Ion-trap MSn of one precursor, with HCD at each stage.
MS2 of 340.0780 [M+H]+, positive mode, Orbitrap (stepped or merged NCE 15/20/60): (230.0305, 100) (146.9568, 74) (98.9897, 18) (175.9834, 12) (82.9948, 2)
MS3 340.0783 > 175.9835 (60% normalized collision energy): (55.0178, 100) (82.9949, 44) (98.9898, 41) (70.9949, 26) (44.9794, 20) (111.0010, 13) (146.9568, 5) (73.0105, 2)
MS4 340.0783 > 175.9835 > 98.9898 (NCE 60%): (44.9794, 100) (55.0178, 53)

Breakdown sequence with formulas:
C14H18N3O3S2+ -(C9H12N2O)-> C5H6NO2S2+
Question: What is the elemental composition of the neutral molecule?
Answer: C14H17N3O3S2
Question: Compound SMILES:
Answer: Cc1ccc(OC2CCCN(S(=O)(=O)c3cccs3)C2)nn1
